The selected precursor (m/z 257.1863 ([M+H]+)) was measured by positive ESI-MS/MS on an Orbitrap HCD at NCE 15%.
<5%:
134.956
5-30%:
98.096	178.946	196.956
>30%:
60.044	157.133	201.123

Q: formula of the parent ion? C13H25N2O3+
Fragment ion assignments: 201.123 C9H17N2O3+, 157.133 C8H17N2O+, 98.096 C6H12N+, 60.044 C2H6NO+
Deduce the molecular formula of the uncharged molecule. C13H24N2O3
Substructures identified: primary amine, carbamate, piperidine
Any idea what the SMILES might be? CC(C)(C)OC(=O)N1CCC2(CC1)CC(N)CO2
